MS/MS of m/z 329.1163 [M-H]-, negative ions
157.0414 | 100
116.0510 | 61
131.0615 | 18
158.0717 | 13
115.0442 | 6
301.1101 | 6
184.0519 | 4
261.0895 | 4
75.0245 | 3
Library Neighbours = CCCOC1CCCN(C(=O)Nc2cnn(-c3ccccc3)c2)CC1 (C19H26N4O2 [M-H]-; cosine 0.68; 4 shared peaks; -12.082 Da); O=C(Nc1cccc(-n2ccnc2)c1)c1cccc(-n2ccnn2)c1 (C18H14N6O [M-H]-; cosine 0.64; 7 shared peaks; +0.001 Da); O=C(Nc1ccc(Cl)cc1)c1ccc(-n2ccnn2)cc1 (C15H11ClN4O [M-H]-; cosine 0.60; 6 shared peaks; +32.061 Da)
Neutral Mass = 330.1229
Formula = C18H14N6O
Fragments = 184.0519 C10H6N3O-, 158.0717 C9H8N3-, 157.0414 C9H5N2O-, 75.0245 C6H3-
Groups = amide, benzene ring, pyrazole
Smiles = O=C(Nc1cccc(-n2cccn2)c1)c1cccc(-n2ccnn2)c1
Instrument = Bruker timsTOF Pro 2
Collision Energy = 40 eV
Ccs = 183.9
